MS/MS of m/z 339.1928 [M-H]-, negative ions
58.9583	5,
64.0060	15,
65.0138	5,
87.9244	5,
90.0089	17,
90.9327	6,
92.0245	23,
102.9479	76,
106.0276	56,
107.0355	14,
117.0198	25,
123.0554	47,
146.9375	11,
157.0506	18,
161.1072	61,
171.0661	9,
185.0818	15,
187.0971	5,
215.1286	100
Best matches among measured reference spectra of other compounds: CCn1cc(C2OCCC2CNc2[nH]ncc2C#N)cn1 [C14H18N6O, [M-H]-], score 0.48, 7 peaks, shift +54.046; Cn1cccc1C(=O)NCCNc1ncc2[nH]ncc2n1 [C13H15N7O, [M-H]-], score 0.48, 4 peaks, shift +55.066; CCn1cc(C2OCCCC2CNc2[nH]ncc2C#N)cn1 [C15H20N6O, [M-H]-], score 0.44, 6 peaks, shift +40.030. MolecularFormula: C18H24N6O. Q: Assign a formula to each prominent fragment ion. 215.1286 C12H15N4-, 185.0818 C10H9N4-, 171.0661 C9H7N4-, 117.0198 C5HN4-, 107.0355 C4H3N4-, 106.0276 C4H2N4-, 92.0245 C4H2N3-, 90.0089 C4N3-. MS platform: Orbitrap ID-X. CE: 60% (normalized).
